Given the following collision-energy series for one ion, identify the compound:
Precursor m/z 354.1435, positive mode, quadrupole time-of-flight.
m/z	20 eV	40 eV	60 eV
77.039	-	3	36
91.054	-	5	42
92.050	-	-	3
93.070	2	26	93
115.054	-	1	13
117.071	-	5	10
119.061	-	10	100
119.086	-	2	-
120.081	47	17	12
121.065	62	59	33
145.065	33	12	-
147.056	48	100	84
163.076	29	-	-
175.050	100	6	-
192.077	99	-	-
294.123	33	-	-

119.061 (C7H7N2+) becomes the base peak at high energy, while 175.050 (C9H7N2O2+) holds that role at low energy.
1. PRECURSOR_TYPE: [M+H]+
2. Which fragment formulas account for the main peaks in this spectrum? 294.123 C17H16N3O2+; 192.077 C9H10N3O2+; 175.050 C9H7N2O2+; 163.076 C10H11O2+; 147.056 C8H7N2O+; 145.065 C10H9O+; 121.065 C8H9O+; 120.081 C8H10N+
3. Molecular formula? C19H19N3O4
4. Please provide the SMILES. Cc1ccccc1C(CC(=O)O)NC(=O)Cn1c(=O)[nH]c2ccccc21
